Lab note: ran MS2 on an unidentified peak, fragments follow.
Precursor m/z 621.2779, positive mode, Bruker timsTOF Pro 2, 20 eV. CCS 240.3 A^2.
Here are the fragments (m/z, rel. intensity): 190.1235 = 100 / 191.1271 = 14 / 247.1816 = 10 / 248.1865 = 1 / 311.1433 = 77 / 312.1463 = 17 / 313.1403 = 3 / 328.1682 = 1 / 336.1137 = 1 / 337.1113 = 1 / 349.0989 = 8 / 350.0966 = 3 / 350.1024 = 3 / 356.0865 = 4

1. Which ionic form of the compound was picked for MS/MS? [2M+H]+
2. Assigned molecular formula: C15H22N2O3S
3. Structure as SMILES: C(C=C)NS(=O)(=O)Cc1ccc(NC(=O)C(C)(C)C)cc1
4. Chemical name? 2,2-dimethyl-N-(4-{[(prop-2-en-1-yl)sulfamoyl]methyl}phenyl)propanamide
